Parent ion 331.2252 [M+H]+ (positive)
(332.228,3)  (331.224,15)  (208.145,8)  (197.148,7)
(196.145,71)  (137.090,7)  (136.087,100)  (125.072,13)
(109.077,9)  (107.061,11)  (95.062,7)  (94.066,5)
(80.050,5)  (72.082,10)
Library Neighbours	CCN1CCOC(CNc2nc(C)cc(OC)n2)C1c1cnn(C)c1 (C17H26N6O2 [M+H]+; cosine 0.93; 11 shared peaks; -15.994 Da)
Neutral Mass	330.2168
Formula	C17H26N6O
Fragments	208.145 C11H18N3O+, 196.145 C10H18N3O+, 136.087 C7H10N3+, 125.072 C6H9N2O+, 109.077 C6H9N2+, 107.061 C6H7N2+, 95.062 C5H7N2+, 72.082 C4H10N+
Smiles	CCN1CCOC(CNc2ncc(C)c(C)n2)C1c1cnn(C)c1
Name	N-{[(2S,3S)-4-ethyl-3-(1-methyl-1H-pyrazol-4-yl)morpholin-2-yl]methyl}-4,5-dimethylpyrimidin-2-amine
Instrument	Bruker timsTOF Pro 2
Collision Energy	20/40/60 eV combined
Ccs	181.7
